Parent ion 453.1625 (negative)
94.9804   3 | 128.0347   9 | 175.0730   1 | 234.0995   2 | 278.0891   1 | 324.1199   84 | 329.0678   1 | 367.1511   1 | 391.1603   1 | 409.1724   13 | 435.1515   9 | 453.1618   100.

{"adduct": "[M-H]-", "formula": "C20H22N8O5", "precursor_ion": "C20H21N8O5-", "class": "Organic acids and derivatives > Carboxylic acids and derivatives > Amino acids, peptides, and analogues", "smiles": "CN(Cc1cnc2nc(N)nc(N)c2n1)c1ccc(C(=O)NC(CCC(=O)O)C(=O)O)cc1", "name": "methotrexate", "instrument": "Orbitrap ID-X", "collision_energy": "NCE 20%"}
